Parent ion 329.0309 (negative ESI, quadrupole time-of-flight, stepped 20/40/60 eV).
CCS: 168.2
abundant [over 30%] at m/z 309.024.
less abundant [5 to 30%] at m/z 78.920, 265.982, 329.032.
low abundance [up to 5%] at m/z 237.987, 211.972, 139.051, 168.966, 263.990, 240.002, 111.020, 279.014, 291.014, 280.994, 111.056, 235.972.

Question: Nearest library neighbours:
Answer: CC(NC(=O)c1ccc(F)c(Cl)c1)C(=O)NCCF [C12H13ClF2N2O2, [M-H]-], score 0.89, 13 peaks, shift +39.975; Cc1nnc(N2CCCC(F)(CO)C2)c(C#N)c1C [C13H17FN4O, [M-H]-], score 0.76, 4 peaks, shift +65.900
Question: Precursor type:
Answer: [M-H]-
Question: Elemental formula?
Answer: C13H16BrFN2O2
Question: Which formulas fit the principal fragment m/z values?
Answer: 309.024 C13H14BrN2O2-; 265.982 C11H9BrNO2-; 263.990 C11H9BrN2O-; 237.987 C10H9BrNO-; 211.972 C8H7BrNO-; 168.966 C7H6Br-; 139.051 C6H7N2O2-; 78.920 Br-
Question: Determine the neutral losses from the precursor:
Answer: FH (hydrogen fluoride) to 309.024
Question: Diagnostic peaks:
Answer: 78.920 = bromide
Question: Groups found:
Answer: amide; benzene ring; aryl bromide
Question: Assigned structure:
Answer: Cc1cc(Br)ccc1C(=O)NC(C)C(=O)NCCF
